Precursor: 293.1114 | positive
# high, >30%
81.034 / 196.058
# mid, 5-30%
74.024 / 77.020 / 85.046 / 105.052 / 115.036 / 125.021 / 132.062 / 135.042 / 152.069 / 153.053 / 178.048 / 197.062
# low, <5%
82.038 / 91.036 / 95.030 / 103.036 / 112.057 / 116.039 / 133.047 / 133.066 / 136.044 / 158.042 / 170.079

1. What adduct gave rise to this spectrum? [M+H]+
2. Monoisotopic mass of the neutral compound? 292.1035
3. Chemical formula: C12H15F3N2O3
4. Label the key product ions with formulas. 196.058 C7H9F3NO2+; 152.069 C6H9F3N+; 135.042 C6H6F3+; 132.062 C6H8F2N+; 115.036 C3H6F3O+
5. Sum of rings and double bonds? 5
6. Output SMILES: O=C(NCc1ccco1)N1CCC(O)(C(F)(F)F)CC1
7. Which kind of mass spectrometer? Bruker timsTOF Pro 2
8. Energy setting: 40 eV
9. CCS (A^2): 161.0
